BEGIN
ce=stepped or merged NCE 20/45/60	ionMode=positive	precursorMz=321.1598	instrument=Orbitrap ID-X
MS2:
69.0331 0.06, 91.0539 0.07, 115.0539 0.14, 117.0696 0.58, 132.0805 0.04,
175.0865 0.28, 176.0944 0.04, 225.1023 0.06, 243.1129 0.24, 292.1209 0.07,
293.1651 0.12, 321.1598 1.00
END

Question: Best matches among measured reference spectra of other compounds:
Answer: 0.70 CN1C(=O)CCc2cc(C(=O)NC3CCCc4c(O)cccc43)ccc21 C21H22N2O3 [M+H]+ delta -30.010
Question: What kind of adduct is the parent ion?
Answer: [M+H]+
Question: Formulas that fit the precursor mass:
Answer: C20H20N2O2 (+0.1 ppm), C17H24ClF3 (+2.1 ppm), C14H26Cl2N4 (-2.9 ppm), C15H20F4N2O (+4.2 ppm); 18 CHNOPSFCl formulas within 5 ppm
Question: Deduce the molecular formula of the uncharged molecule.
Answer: C20H20N2O2
Question: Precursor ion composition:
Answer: C20H21N2O2+
Question: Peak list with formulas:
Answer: 293.1651 C19H21N2O+, 243.1129 C14H15N2O2+, 175.0865 C10H11N2O+, 117.0696 C9H9+, 115.0539 C9H7+
Question: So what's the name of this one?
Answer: N-[4-(2-oxopyrrolidin-1-yl)phenyl]-1-phenylcyclopropanecarboxamide
Question: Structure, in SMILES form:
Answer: O=C1CCCN1c1ccc(NC(=O)C2(c3ccccc3)CC2)cc1
